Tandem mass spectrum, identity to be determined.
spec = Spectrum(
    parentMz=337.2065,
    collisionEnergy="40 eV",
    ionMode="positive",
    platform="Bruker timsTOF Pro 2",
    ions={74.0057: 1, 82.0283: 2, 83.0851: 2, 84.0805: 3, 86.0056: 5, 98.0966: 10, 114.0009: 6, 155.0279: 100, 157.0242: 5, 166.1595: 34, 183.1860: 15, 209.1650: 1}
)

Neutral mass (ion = [M+H]+): 337.2065 - 1.0073 = 336.1992 Da.
Tolerance 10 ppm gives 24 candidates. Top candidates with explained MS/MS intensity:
C14H29FN4O2S -0.9 ppm, 36%
C12H23F3N8 -1.6 ppm, 32%
C15H33N2O2PS -2.4 ppm, 39%
C17H28N4OS +2.5 ppm, 90%
C16H30ClFN2O2 +3.7 ppm, 86%
Final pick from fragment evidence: C17H28N4OS, at +2.5 ppm, RDBE 6.
Assign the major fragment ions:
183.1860 C11H23N2+, loss of C6H6N2OS
166.1595 C11H20N+, loss of C6H9N3OS
155.0279 C6H7N2OS+, loss of C11H22N2
98.0966 C6H12N+, loss of C11H17N3OS
84.0805 C5H10N+, loss of C12H19N3OS; tetrahydropyridinium (piperidine type)
Candidate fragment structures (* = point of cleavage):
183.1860 *NC1CCN(CC2CCCC2)CC1
166.1595 *C1CCN(CC2CCCC2)CC1
155.0279 *C(=O)c1c(C)nsc1NC
84.0805 *C1CCN(*)CC1
The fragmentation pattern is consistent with CNc1snc(C)c1C(=O)NC1CCN(CC2CCCC2)CC1, formula C17H28N4OS.
